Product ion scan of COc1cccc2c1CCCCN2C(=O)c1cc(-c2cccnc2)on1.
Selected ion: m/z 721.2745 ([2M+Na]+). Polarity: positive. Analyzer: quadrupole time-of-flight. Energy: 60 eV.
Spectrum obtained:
109.0643:50[C7H9O+] 118.0657:48[C8H8N+] 160.0493:48 162.0555:488[C9H8NO2+] 162.0924:42[C10H12NO+] 163.0519:43 290.1288:32[C18H16N3O+] 372.1327:999[C20H19N3NaO3+]
